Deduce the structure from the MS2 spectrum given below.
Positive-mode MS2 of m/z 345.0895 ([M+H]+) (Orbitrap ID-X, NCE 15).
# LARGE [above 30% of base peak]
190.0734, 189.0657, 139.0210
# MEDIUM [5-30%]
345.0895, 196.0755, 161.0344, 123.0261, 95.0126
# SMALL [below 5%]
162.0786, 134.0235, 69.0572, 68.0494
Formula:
C17H16N2O4S
Deduced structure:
Cc1ccc(S(=O)(=O)c2nc(-c3ccco3)oc2NC2CC2)cc1
